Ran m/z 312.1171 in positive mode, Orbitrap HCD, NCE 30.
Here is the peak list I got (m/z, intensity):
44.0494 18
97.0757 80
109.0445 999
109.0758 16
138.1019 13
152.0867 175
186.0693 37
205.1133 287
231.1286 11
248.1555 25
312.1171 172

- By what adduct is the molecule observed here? [M+H]+
- Neutral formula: C14H18FN3O2S
- In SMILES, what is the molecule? Cc1cc(C)n(CCNS(=O)(=O)Cc2cccc(F)c2)n1
